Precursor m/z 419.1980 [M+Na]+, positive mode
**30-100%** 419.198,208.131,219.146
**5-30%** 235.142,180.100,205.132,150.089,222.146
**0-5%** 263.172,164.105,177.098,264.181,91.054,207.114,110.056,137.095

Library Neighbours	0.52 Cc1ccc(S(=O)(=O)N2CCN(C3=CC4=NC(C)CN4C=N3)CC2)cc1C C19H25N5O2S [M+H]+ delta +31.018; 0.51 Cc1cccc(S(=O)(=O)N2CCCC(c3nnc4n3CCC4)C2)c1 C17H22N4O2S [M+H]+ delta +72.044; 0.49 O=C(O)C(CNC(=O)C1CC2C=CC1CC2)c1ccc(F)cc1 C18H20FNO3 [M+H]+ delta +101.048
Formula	C20H32N2O4S
Fragments	263.172 C13H24N2NaO2+, 235.142 C11H20N2NaO2+, 222.146 C11H21NNaO2+, 219.146 C11H20N2NaO+, 208.131 C10H19NNaO2+, 205.132 C10H18N2NaO+, 180.100 C8H15NNaO2+, 150.089 C7H13NNaO+
Groups	amide, sulfonamide, benzene ring, piperidine
Smiles	CCOCC(NC(=O)C1CCN(S(=O)(=O)Cc2ccccc2)CC1)C(C)C
Instrument	Bruker timsTOF Pro 2
Collision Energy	40 eV
Ccs	194.5
